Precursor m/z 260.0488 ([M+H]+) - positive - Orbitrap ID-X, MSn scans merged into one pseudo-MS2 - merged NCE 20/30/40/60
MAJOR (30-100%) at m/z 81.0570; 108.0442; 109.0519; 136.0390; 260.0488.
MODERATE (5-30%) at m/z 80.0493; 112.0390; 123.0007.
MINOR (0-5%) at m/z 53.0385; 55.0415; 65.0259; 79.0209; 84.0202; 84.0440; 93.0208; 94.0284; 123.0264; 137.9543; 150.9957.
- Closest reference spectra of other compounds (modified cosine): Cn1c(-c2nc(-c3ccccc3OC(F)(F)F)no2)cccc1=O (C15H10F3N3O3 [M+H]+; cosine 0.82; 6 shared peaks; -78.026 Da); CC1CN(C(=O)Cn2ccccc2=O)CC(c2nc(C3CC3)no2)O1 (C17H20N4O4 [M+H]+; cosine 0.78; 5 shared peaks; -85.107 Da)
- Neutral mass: 259.0415
- Candidate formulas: C12H9N3O2S (-0.1 ppm), C10H3F2N7 (-1.1 ppm), C8H12ClF2NO4 (-3.0 ppm), C7H12F3N3S2 (-3.7 ppm); 16 CHNOPSFCl formulas within 5 ppm
- What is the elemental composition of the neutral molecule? C12H9N3O2S
- Proposed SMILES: Cn1c(-c2nc(-c3ccsc3)no2)cccc1=O
